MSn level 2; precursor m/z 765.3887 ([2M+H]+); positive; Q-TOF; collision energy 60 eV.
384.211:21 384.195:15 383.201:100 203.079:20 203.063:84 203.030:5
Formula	C20H23FN6O
